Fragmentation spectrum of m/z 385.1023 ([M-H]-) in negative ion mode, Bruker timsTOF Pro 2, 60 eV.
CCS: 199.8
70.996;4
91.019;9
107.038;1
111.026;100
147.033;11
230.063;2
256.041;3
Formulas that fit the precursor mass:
C20H19FN2O3S (-1.2 ppm), C15H28ClO5PS (+3.2 ppm), C17H29Cl2FS2 (+6.2 ppm), C13H13F3N8O3 (+8.6 ppm), C17H23O8P (-9.0 ppm); 159 CHNOPSFCl formulas within 10 ppm
Predicted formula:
C20H19FN2O3S
For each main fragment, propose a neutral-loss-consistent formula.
147.033 C8H5NO2-, 111.026 C6H4FO-, 91.019 C6H3O-
Proposed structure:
COc1ccc(COc2cccc(F)c2)cc1NC(=O)Cc1csc(C)n1
